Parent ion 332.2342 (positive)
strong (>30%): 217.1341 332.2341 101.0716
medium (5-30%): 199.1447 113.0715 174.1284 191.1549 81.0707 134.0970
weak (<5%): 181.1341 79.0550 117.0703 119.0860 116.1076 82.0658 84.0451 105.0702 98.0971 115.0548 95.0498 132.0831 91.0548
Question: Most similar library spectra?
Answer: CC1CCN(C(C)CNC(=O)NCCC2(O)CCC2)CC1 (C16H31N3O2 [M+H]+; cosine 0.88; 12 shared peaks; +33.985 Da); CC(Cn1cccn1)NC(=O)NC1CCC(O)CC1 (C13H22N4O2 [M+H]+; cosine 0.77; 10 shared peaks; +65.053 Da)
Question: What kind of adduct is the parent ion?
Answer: [M+H]+
Question: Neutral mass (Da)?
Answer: 331.2260
Question: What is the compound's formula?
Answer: C19H29N3O2
Question: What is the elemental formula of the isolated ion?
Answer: C19H30N3O2+
Question: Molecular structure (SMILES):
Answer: CC(CNC(=O)NC(C)C1(CO)CC1)N1CCc2ccccc2C1
Question: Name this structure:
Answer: 3-{1-[1-(hydroxymethyl)cyclopropyl]ethyl}-1-[2-(1,2,3,4-tetrahydroisoquinolin-2-yl)propyl]urea
Question: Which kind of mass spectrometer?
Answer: Bruker timsTOF Pro 2
Question: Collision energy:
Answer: 20/40/60 eV combined
Question: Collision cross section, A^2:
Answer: 185.2
